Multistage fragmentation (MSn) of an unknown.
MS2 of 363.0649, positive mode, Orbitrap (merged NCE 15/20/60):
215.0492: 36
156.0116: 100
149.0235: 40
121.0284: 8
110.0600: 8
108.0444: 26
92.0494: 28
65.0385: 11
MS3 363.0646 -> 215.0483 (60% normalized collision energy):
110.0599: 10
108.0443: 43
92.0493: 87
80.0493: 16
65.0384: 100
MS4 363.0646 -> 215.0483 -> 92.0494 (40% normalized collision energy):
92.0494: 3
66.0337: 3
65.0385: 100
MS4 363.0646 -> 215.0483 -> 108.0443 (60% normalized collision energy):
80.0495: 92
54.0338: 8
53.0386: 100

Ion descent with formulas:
C16H15N2O6S+ -(C8H4O3)-> C8H11N2O3S+ -(C2H5NO3S)-> C6H6N+
What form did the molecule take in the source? [M+H]+
From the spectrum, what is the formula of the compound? C16H14N2O6S
Structure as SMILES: CC(=O)NS(=O)(=O)c1ccc(NC(=O)c2ccccc2C(=O)O)cc1
What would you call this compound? Phthalylsulfacetamide
